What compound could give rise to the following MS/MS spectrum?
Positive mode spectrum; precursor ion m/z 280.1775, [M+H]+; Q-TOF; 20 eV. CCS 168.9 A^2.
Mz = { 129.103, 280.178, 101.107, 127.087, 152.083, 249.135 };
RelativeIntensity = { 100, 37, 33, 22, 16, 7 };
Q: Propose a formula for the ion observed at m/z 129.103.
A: C6H13N2O+
Q: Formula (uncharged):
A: C13H21N5O2
Q: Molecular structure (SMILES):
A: CCCn1cc(NC(=O)N2CCCN(C)C(=O)C2)cn1
